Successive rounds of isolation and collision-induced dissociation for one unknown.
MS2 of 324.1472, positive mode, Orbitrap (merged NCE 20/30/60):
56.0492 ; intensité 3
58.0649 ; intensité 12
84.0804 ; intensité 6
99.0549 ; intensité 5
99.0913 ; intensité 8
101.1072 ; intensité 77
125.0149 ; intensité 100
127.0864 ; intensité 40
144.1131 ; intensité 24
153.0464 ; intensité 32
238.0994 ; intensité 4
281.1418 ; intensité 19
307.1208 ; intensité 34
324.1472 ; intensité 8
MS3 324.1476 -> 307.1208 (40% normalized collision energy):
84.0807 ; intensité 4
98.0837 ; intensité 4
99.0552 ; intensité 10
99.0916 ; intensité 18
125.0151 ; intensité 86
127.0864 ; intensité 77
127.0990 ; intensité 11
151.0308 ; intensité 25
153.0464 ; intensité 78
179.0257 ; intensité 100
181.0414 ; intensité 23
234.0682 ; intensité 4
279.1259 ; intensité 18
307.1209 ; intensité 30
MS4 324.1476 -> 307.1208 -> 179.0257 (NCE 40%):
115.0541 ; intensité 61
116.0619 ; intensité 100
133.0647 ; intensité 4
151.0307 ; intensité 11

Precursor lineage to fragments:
C16H23ClN3O2+ -(H3N)-> C16H20ClN2O2+ -(C6H12N2O)-> C10H8ClO+
Q: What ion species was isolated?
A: [M+H]+
Q: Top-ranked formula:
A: C16H22ClN3O2
Q: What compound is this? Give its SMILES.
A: CC(Cc1cccc(Cl)c1)C(=O)N1CCCN(C(N)=O)CC1
